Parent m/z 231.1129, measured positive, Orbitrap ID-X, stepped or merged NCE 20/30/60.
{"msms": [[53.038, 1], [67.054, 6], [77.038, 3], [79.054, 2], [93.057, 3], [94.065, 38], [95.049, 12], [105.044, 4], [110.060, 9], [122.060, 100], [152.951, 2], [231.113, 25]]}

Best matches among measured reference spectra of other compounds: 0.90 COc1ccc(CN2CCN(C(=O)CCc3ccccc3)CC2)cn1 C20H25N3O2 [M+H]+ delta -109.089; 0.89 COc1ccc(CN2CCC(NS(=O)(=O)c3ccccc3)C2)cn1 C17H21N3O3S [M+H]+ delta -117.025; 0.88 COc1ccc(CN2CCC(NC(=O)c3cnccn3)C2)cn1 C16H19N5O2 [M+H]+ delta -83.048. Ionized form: [M+H]+. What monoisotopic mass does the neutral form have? 230.1055. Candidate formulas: C13H14N2O2 (+0.4 ppm), C6H14N8S (-2.6 ppm), C10H18ClF3 (+3.1 ppm), C8H17F3N2S (-3.6 ppm), C10H15FN2O3 (-4.6 ppm); 7 CHNOPSFCl formulas within 5 ppm. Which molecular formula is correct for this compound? C13H14N2O2. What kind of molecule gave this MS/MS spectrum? Diphenylmethanes. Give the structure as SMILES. Nc1ccc(O)c(Cc2cc(N)ccc2O)c1. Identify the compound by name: 2,2'-Methylenebis(4-aminophenol).
